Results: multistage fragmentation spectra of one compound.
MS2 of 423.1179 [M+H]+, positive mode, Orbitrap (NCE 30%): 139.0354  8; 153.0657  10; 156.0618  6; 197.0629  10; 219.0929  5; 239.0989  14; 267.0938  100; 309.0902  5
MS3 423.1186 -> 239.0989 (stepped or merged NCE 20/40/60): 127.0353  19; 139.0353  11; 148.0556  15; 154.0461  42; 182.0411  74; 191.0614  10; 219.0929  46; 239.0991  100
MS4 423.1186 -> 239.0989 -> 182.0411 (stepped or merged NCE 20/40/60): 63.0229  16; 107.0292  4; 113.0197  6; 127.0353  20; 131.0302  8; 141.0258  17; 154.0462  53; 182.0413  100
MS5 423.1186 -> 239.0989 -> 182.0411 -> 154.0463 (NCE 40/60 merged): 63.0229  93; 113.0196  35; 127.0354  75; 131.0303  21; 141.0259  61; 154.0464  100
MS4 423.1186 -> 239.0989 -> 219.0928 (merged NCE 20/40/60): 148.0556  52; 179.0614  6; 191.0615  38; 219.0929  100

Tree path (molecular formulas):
C20H21F2N2O4S+ -(C8H8O3S)-> C12H13F2N2O+ -(C3H7N)-> C9H6F2NO+ -(CO)-> C8H6F2N+
C20H21F2N2O4S+ -(C8H8O3S)-> C12H13F2N2O+ -(FH)-> C12H12FN2O+
Give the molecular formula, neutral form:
C20H20F2N2O4S
Elucidated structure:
O=S(=O)(CCCN1C(=O)NC(C)(c2ccc(F)cc2F)C1=O)c1ccc(C)cc1
